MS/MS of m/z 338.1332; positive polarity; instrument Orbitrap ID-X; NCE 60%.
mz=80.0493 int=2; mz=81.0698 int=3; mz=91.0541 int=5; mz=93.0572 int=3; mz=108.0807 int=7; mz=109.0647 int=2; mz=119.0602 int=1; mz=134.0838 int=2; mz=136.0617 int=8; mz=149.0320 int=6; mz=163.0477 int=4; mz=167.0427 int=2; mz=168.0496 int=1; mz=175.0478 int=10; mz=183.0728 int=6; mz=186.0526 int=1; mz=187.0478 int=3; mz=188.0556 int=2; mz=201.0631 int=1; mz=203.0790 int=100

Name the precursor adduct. [M+H]+
Neutral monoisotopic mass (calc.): 337.1263
Candidate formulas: C14H14F3N7 (-1.1 ppm), C11H21ClFN7S (+2.2 ppm), C11H20F5N3OS (+3.6 ppm); 29 CHNOPSFCl formulas within 5 ppm
Formula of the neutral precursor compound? C14H14F3N7
Which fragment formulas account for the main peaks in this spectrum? 203.0790 C9H10F3N2+; 183.0728 C9H9F2N2+; 175.0478 C7H6F3N2+; 163.0477 C6H6F3N2+; 149.0320 C5H4F3N2+; 136.0617 C5H6N5+
What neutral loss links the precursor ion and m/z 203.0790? C5H5N5
Structural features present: imidazole, pyrimidine, trifluoromethyl
Candidate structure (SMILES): FC(F)(F)c1nc(CNc2ncnc3nc[nH]c23)c2n1CCCC2
